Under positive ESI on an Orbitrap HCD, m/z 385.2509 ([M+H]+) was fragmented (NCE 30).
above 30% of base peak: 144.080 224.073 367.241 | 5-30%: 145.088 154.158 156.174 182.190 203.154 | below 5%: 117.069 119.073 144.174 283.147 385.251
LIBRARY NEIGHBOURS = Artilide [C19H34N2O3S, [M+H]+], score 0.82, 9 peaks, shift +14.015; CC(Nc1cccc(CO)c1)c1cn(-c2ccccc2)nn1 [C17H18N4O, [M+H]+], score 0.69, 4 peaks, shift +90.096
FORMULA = C20H36N2O3S
FRAGMENTS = 367.241 C20H35N2O2S+; 224.073 C11H14NO2S+; 144.080 C10H10N+
CLASS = Phenylbutylamines
NAME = Ibutilide
SMILES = CCCCCCCN(CC)CCCC(O)c1ccc(NS(C)(=O)=O)cc1
